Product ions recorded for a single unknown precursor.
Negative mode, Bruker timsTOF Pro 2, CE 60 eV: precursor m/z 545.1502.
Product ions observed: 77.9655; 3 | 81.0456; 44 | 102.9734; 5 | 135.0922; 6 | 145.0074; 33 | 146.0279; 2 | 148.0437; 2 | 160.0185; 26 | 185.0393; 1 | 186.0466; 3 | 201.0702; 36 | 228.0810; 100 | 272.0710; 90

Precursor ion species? [2M-H]-. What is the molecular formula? C10H15N3O4S. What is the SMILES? Cn1cc(S(=O)(=O)N2CCC(C(=O)O)CC2)cn1. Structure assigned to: 1-[(1-methyl-1H-pyrazol-4-yl)sulfonyl]piperidine-4-carboxylic acid.
